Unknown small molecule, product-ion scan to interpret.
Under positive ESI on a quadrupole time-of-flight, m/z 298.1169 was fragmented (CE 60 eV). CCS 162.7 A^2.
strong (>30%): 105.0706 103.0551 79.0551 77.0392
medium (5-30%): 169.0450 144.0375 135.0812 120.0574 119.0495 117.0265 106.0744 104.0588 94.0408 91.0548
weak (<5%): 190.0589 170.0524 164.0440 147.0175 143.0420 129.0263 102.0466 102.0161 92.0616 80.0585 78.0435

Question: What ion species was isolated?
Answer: [M+H]+
Question: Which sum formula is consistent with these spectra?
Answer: C14H14F3N3O
Question: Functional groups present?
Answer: methoxy, aniline nitrogen, benzene ring, pyrimidine, trifluoromethyl
Question: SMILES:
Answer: O(C)c1ccccc1C(C)Nc1nccc(C(F)(F)F)n1
